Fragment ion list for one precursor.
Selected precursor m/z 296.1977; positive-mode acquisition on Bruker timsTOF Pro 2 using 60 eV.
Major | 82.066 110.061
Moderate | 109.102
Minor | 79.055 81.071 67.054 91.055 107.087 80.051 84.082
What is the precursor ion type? [M+H]+
Top-ranked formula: C15H25N3O3
Molecular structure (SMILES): CCc1nc(CNC(=O)NCC2CCCC(C)(C)O2)co1
